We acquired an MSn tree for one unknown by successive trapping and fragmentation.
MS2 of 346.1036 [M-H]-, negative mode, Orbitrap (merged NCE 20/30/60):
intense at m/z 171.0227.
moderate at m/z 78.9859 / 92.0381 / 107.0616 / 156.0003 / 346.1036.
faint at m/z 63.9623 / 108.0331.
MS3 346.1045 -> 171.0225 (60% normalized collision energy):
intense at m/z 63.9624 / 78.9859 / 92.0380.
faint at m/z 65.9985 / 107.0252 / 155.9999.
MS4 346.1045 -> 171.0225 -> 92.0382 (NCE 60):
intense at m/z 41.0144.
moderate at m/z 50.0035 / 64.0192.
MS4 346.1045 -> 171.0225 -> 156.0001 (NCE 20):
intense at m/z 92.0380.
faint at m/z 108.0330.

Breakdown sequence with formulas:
C14H18F2N3O3S- -(C8H11F2NO)-> C6H7N2O2S- -(CH3O2S)-> C5H4N2-
C14H18F2N3O3S- -(C8H11F2NO)-> C6H7N2O2S- -(CH3)-> C5H4N2O2S-
{"formula": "C14H19F2N3O3S", "smiles": "c1c(S(C)(=O)=O)ccnc1NC(=O)NCCC1CCC(F)(F)C1"}
